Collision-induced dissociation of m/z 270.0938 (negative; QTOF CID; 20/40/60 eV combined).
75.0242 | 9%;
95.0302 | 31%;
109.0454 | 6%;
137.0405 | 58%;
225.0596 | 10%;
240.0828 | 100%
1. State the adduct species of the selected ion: [M-H]-
2. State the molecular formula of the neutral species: C16H14FNO2
3. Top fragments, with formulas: 240.0828 C15H11FNO-, 225.0596 C14H8FNO-, 95.0302 C6H4F-, 75.0242 C6H3-
4. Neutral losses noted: CH2O (formaldehyde) to 240.0828
5. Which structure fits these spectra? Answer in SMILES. c1(C(=O)NC2(c3ccccc3)COC2)cccc(F)c1
6. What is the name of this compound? 3-fluoro-N-(3-phenyloxetan-3-yl)benzamide
